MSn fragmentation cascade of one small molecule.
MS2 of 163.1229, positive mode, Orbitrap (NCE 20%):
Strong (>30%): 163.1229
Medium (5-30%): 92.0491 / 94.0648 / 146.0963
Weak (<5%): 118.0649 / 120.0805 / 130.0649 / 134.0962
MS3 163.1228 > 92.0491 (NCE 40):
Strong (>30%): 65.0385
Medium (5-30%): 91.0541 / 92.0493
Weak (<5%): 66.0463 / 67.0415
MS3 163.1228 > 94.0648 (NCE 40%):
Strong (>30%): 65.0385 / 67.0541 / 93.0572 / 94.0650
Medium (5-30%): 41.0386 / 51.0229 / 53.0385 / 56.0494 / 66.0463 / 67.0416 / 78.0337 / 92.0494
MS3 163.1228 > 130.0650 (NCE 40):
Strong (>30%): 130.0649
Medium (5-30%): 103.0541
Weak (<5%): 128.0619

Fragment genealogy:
C10H15N2+ -(C4H9N)-> C6H6N+
C10H15N2+ -(C4H7N)-> C6H8N+
C10H15N2+ -(CH7N)-> C9H8N+
Anyone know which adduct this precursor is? [M+H]+
Chemical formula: C10H14N2
Structure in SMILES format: N1CCCCC1c1cccnc1
Where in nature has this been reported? Nicotiana glauca, Anabasis aphylla, Nicotiana tabacum, among others
